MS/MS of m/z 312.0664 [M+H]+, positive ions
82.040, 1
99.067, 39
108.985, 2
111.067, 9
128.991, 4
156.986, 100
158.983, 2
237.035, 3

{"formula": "C12H11ClFN5O2", "name": "2-[(2-chloro-6-fluorophenyl)formamido]-N-(5-methyl-1H-1,2,4-triazol-3-yl)acetamide", "smiles": "Cc1nc(NC(=O)CNC(=O)c2c(F)cccc2Cl)n[nH]1", "instrument": "Bruker timsTOF Pro 2", "collision_energy": "40 eV", "ccs": "168.6"}
